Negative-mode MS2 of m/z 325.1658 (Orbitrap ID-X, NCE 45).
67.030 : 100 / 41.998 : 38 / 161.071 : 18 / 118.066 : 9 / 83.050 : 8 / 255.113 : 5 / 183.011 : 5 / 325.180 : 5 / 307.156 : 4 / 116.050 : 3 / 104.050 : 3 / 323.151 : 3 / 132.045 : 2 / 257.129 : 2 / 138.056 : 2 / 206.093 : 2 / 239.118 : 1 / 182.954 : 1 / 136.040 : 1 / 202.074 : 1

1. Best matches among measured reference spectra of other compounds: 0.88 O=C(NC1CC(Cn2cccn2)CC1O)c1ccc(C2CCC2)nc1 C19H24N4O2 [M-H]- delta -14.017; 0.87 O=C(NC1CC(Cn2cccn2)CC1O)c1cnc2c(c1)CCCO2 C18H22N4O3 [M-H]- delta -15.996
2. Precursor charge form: [M-H]-
3. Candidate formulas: C13H23ClN8 (-1.1 ppm), C10H26N6O4S (-1.7 ppm), C18H22N4O2 (-3.7 ppm); 18 CHNOPSFCl formulas within 5 ppm
4. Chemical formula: C18H22N4O2
5. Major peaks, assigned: 307.156 C18H19N4O-, 161.071 C9H9N2O-, 118.066 C8H8N-, 116.050 C8H6N-, 104.050 C7H6N-, 83.050 C5H7O-, 67.030 C3H3N2-, 41.998 CNO-
6. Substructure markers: 41.998 = cyanate
7. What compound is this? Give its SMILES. O=C(NC1CC(Cn2cccn2)CC1O)c1ccnc2c1CCC2
